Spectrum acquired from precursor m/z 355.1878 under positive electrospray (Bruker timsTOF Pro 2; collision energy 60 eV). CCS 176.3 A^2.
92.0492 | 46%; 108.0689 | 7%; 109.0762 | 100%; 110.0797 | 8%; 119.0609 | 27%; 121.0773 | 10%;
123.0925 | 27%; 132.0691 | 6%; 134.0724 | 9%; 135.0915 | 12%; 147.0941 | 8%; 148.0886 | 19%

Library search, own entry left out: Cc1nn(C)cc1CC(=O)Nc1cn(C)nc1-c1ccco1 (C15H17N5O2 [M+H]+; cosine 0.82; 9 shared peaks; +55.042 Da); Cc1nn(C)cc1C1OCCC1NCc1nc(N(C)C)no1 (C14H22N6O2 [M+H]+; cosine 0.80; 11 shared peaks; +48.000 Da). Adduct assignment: [M+H]+. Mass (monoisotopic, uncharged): 354.1804. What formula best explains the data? C18H22N6O2. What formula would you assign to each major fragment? 148.0886 C8H10N3+; 123.0925 C7H11N2+; 119.0609 C7H7N2+; 109.0762 C6H9N2+; 92.0492 C6H6N+. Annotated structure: Cc1ccnc(-c2noc(CNC3CCOC3c3cnn(C)c3C)n2)c1.
